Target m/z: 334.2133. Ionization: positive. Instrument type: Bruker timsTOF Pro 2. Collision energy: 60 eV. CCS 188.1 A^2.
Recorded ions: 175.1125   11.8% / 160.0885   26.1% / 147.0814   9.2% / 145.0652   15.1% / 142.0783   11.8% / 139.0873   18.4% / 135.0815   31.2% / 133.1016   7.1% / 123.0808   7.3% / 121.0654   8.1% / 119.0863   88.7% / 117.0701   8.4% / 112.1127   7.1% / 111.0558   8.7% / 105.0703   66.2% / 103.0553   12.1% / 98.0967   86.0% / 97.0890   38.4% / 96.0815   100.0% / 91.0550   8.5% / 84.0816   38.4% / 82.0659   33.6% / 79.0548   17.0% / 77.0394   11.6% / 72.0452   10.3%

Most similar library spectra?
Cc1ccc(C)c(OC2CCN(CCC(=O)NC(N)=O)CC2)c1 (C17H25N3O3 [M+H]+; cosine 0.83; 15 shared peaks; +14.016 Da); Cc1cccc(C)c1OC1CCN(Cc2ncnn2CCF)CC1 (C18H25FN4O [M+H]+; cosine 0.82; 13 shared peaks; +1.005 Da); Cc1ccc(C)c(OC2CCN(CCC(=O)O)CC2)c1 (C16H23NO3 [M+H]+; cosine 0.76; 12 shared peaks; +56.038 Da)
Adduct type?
[M+H]+
Neutral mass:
333.2052
Formulas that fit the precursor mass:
C18H27N3O3 (+2.3 ppm), C16H32NO4P (-2.6 ppm), C16H24FN7 (-5.1 ppm), C15H28F5NO (-9.2 ppm), C16H26F3N3O (+9.7 ppm); 18 CHNOPSFCl formulas within 10 ppm
Which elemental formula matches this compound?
C18H27N3O3
The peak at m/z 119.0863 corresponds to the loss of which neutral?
C9H17N3O3
Hallmark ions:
84.0816 = tetrahydropyridinium (piperidine type)
Structural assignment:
CNC(=O)NC(=O)CCN1CCC(Oc2cc(C)ccc2C)CC1
